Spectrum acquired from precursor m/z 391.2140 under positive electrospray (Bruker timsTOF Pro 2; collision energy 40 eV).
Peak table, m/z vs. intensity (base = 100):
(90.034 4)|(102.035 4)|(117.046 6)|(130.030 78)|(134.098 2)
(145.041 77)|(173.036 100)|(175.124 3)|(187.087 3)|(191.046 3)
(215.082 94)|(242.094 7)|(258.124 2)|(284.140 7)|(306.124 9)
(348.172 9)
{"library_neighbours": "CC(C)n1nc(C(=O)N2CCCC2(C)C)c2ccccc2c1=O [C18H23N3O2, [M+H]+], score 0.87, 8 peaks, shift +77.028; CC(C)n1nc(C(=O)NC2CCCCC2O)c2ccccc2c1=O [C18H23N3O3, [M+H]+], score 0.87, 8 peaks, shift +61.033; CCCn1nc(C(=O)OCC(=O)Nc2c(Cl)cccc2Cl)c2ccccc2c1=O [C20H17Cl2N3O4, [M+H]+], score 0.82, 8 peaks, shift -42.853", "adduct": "[M+H]+", "candidate_formulas": "C23H26N4O2 (+2.9 ppm), C10H31ClN10O2S (+6.8 ppm), C28H26N2 (-7.4 ppm); 76 CHNOPSFCl formulas within 10 ppm", "formula": "C23H26N4O2", "fragments": "348.172 C21H22N3O2+, 215.082 C12H11N2O2+, 173.036 C9H5N2O2+, 145.041 C8H5N2O+, 130.030 C8H4NO+", "smiles": "Cc1ccccc1N1CCN(C(=O)c2nn(C(C)C)c(=O)c3ccccc23)CC1", "name": "4-[4-(2-methylphenyl)piperazine-1-carbonyl]-2-(propan-2-yl)-1,2-dihydrophthalazin-1-one"}
